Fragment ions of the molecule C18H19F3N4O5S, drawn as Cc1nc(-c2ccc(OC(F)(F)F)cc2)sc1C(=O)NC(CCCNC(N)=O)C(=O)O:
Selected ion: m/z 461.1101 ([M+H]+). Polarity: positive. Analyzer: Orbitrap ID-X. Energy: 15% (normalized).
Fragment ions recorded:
**+++ 30-100%** 286.0142 [C12H7F3NO2S+], 444.0834 [C18H17F3N3O5S+]
**++ 5-30%** 113.0706 [C5H9N2O+]
**+ 0-5%** 400.0920 [C17H17F3N3O3S+]
